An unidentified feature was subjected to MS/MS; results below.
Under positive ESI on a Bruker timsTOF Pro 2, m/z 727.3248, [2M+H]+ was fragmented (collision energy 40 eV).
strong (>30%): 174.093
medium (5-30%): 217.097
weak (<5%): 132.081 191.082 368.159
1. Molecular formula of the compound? C21H21N3O3
2. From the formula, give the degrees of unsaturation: 13
3. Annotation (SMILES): CC(NC(=O)C1CC(=O)Nc2ccccc21)c1ccc2c(c1)CCC(=O)N2
